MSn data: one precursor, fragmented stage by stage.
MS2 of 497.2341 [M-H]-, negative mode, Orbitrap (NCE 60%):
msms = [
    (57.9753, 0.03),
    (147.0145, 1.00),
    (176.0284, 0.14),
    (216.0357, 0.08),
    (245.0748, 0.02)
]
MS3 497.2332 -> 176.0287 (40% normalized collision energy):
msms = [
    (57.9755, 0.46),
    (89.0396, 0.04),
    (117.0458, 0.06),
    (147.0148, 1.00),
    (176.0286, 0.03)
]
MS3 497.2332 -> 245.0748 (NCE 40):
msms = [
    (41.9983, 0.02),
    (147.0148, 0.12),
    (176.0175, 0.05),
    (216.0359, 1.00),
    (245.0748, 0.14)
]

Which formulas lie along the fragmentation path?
C25H33N6O3S- -(C17H27N3O3)-> C8H6N3S-
C25H33N6O3S- -(C12H20N4O2)-> C13H13N2OS-
{"formula": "C25H34N6O3S", "smiles": "CNC(C)C(=O)NC(C(=O)N1CCCC1C(=O)Nc1snnc1-c1ccccc1)C1CCCCC1"}
